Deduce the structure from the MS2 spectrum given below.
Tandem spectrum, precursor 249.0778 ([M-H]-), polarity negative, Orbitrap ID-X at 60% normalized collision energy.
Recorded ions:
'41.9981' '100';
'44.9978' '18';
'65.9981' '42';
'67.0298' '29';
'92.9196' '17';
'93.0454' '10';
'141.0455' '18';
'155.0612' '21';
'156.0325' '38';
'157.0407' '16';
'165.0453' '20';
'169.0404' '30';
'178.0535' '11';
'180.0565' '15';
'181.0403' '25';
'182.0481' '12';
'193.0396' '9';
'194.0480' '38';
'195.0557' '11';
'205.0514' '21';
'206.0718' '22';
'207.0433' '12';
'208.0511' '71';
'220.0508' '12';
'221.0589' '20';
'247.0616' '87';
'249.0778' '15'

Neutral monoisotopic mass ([M-H]-): 249.0778 + 1.0073 = 250.0851 Da
Candidate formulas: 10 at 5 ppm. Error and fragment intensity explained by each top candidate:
C14H18S2 +0.3 ppm, 12%
C10H15FO6 -0.8 ppm, 17%
C14H10N4O -1.5 ppm, 94%
C6H12ClFN8 -2.7 ppm, 47%
C7H7FN10 +4.6 ppm, 18%
The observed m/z 41.9981 matches CNO-, which is contained in C14H10N4O and absent from C6H12ClFN8.
Given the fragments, C14H10N4O is the most plausible formula (-1.5 ppm; RDBE 12).
Peak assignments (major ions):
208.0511 C12H6N3O-, loss of acetonitrile (C2H3N)
206.0718 C13H8N3-, loss of CHNO
205.0514 C12H5N4-, loss of C2H4O
194.0480 C12H6N2O-, loss of C2H3N2
41.9981 CNO-, loss of C13H9N3; cyanate
Fragment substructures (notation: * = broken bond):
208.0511 *c1[nH]c(=O)c(*)cc1-c1ccc2nccn2c1
Confirmed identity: Olprinone, C14H10N4O, c1cnc2ccc(-c3cc(C#N)c(=O)[nH]c3C)cn12
What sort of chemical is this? Bipyridines and oligopyridines
